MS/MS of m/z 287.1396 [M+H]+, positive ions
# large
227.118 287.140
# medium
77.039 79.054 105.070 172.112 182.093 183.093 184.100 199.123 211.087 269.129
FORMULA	C16H18N2O3
FRAGMENTS	227.118 C14H15N2O+; 199.123 C13H15N2+; 184.100 C12H12N2+
DIAGNOSTIC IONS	77.039 = phenyl
SMILES	COCC(=O)Nc1cccnc1Oc1cccc(C)c1C
INSTRUMENT	Bruker timsTOF Pro 2
COLLISION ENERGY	stepped 20/40/60 eV
CCS	168.5
